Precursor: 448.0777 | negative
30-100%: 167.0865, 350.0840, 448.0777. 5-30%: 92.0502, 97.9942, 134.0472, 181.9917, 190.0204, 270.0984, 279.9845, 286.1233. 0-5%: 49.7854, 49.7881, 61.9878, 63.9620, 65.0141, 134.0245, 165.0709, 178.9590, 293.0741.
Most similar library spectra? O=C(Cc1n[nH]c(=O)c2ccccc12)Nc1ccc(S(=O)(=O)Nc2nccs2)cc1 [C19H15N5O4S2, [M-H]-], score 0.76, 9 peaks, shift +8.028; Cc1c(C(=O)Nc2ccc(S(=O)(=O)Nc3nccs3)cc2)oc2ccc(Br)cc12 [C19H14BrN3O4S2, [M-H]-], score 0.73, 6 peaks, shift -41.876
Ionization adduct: [M-H]-
Neutral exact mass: 449.0868
Formula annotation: C23H19N3O3S2
Which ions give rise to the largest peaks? 350.0840 C20H16NO3S-, 286.1233 C20H16NO-, 279.9845 C10H6N3O3S2-, 181.9917 C7H4NO3S-, 167.0865 C13H11-, 97.9942 C3H2N2S-, 92.0502 C6H6N-
Rings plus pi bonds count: 16
Any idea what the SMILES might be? c1cnc(NS(=O)(=O)c2ccc(NC(=O)C(c3ccccc3)c3ccccc3)cc2)s1
Instrument: Orbitrap ID-X
CE: NCE 20/30/60 merged
